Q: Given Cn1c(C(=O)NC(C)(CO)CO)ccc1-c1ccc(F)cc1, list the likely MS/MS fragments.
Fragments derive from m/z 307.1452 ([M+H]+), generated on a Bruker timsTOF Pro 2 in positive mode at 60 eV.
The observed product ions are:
107.0296=2|127.0546=5|133.0453=100|146.0533=5|147.0606=7|174.0718=2 <C11H9FN+>|202.0671=6 <C12H9FNO+>
CCS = 175.3
